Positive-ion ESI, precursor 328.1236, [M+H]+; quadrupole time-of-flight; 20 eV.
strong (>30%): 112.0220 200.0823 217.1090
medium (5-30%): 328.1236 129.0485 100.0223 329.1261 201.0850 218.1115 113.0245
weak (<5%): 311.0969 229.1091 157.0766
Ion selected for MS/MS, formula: C16H18N5OS+
Annotate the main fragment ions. 217.1090 C11H13N4O+, 200.0823 C11H10N3O+, 129.0485 C5H9N2S+, 112.0220 C5H6NS+, 100.0223 C4H6NS+
Q: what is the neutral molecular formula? C16H17N5OS
Total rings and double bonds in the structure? 11
Proposed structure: Cc1ncc(CNC(=O)NCc2cccc(-n3cccn3)c2)s1
